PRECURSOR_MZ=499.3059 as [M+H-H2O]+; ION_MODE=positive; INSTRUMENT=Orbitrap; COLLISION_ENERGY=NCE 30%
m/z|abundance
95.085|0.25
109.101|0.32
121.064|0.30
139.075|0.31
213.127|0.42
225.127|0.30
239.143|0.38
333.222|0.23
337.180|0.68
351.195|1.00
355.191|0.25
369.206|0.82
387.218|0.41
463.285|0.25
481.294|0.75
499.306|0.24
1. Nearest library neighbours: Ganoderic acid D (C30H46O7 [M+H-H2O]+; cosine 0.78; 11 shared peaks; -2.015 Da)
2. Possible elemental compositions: C23H50ClN2O6P (-0.6 ppm), C21H38F2N10O3 (-0.9 ppm), C30H44O7 (+0.9 ppm), C24H37FN10O2 (+1.3 ppm), C29H47F3S2 (+4.0 ppm); 75 CHNOPSFCl formulas within 5 ppm
3. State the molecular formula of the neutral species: C30H44O7
4. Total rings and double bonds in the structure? 9
5. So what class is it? Lipids and lipid-like molecules / Prenol lipids
6. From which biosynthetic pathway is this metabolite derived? Terpenoids / Triterpenoids
7. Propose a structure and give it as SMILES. CC(CC(=O)CC(C)C1CC(=O)C2(C)C3=C(C(=O)CC12C)C1(C)CCC(O)C(C)(C)C1CC3O)C(=O)O
8. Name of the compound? Ganoderic acid B
